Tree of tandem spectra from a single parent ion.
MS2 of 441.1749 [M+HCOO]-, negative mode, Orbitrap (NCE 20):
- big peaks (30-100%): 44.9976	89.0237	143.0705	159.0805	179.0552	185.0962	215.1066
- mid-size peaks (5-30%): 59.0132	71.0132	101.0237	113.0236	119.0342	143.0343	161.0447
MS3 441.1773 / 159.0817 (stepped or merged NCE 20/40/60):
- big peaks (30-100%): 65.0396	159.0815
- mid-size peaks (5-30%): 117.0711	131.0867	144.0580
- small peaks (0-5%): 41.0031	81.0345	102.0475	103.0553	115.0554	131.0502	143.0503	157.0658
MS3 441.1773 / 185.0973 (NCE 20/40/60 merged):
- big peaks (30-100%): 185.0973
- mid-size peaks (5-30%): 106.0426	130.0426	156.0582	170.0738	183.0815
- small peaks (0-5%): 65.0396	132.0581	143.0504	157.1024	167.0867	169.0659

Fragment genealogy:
C21H29O10-, minus C10H18O9 gives C11H11O-
C21H29O10-, minus C8H16O9 gives C13H13O-
Identify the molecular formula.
C20H28O8
Compound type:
Fatty Acyls
Annotated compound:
Lobetyolin
Inferred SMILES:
CC=CC#CC#CC(O)C(C=CCCCO)OC1OC(CO)C(O)C(O)C1O
